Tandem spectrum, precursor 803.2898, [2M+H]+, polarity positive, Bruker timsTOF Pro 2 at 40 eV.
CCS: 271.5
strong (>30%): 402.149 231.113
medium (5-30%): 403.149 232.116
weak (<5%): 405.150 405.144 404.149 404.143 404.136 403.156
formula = C20H23N3O4S
fragments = 231.113 C13H15N2O2+
smiles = COc1cc(OC)cc(C(NS(=O)(=O)Cc2ccccc2)c2nccn2C)c1
name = N-[(3,5-dimethoxyphenyl)(1-methyl-1H-imidazol-2-yl)methyl]-1-phenylmethanesulfonamide
